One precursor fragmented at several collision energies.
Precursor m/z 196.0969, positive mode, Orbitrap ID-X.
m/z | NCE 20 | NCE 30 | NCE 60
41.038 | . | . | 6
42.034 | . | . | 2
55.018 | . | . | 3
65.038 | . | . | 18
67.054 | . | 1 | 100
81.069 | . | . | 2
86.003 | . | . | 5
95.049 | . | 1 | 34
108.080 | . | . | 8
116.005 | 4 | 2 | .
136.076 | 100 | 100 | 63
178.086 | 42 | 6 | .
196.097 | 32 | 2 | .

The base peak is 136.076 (C8H10NO+) when the collision energy is low and 67.054 (C5H7+) when it is high.
Adduct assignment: [M+H]+
Key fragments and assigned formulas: 178.086 C10H12NO2+; 136.076 C8H10NO+; 95.049 C6H7O+; 67.054 C5H7+; 65.038 C5H5+
Elemental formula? C10H13NO3
Name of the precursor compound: 2-(2-methyl-4,5,6,7-tetrahydro-1,3-benzoxazol-4-yl)acetic acid
Assigned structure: Cc1nc2c(o1)CCCC2CC(=O)O
